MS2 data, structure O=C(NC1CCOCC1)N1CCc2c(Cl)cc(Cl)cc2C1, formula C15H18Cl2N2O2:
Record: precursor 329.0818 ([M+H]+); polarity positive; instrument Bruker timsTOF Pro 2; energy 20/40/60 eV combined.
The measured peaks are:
227.9981 / 100%
193.0294 / 58%
150.0233 / 53%
115.0546 / 44%
329.0822 / 43%
184.9923 / 39%
149.0157 / 29%
209.9876 / 19%
245.0244 / 18%
Ion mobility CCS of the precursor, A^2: 177.6
